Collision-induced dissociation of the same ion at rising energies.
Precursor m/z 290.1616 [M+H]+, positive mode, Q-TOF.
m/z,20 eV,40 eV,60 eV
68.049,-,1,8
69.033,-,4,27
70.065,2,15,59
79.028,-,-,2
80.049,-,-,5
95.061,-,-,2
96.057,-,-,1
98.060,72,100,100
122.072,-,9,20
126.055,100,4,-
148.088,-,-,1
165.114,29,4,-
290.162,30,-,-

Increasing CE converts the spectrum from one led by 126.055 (C6H8NO2+) to one led by 98.060 (C5H8NO+).
Question: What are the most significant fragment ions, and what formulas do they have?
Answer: 165.114 C8H13N4+; 126.055 C6H8NO2+; 122.072 C6H8N3+; 98.060 C5H8NO+; 70.065 C4H8N+; 69.033 C4H5O+
Question: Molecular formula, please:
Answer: C14H19N5O2
Question: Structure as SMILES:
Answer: C1CN(C(=O)CN2CCCC2=O)CCN1c1ncccn1
Question: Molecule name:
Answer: 1-{2-oxo-2-[4-(pyrimidin-2-yl)piperazin-1-yl]ethyl}pyrrolidin-2-one
